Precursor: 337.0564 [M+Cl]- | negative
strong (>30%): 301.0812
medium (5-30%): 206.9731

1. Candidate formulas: C11H18N4O2S2 (-0.4 ppm), C18H16ClFO (-1.2 ppm), C9H19ClN2O7 (-3.6 ppm); 28 CHNOPSFCl formulas within 5 ppm
2. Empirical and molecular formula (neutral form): C11H18N4O2S2
3. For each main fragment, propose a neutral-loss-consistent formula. 301.0812 C11H17N4O2S2-
4. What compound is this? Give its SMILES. NS(=O)(=O)CC1CCCN(c2nc(C3CC3)ns2)C1
5. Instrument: Orbitrap ID-X
6. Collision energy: NCE 20%
